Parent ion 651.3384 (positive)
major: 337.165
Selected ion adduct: [2M+Na]+
State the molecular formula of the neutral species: C17H22N4O2
Main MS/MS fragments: 337.165 C17H22N4NaO2+
Instrument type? Bruker timsTOF Pro 2
Collision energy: 40 eV
Collision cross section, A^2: 241.2
